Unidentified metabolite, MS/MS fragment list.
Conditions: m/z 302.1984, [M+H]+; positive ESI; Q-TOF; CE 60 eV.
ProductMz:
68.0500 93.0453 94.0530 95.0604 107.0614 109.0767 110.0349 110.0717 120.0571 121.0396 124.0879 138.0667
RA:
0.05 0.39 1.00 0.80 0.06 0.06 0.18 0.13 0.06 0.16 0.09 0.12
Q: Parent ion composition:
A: C16H24N5O+
Q: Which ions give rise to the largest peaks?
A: 95.0604 C5H7N2+; 94.0530 C5H6N2+; 93.0453 C5H5N2+
Q: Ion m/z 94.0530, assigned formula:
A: C5H6N2+
Q: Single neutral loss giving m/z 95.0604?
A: C11H17N3O
Q: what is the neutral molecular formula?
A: C16H23N5O
Q: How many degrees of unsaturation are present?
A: 8
Q: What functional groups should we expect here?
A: amide, pyrazole
Q: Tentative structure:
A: CCc1c(NC(=O)c2ccnnc2C)cnn1CCC(C)C
